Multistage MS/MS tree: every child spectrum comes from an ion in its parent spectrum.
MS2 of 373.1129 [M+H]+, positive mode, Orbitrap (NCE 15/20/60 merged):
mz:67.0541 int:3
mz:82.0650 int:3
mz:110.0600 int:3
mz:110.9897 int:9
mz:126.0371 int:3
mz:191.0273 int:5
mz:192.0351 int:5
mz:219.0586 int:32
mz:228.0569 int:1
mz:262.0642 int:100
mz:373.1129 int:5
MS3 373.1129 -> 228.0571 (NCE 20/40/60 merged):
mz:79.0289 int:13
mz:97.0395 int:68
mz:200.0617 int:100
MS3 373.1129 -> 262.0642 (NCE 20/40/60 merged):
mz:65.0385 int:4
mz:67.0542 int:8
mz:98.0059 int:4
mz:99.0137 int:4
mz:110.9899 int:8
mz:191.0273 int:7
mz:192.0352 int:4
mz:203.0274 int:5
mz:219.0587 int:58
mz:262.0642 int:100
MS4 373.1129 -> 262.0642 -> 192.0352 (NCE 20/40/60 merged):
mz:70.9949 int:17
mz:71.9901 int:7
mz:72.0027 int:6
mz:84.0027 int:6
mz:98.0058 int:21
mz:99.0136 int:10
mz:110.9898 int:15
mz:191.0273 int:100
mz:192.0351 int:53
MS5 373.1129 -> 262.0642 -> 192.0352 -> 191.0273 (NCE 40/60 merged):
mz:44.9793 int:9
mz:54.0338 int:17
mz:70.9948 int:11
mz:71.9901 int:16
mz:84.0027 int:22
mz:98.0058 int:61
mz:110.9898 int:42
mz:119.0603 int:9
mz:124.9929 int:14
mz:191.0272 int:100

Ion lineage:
C18H18FN4O2S+ -(C6H6FN)-> C12H12N3O2S+ -(C3H4NO)-> C9H8N2OS+ -(H)-> C9H7N2OS+
Formula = C18H17FN4O2S
Smiles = O=C(Nc1ccc(F)cc1)N1CCC(c2nnc(-c3ccco3)s2)CC1
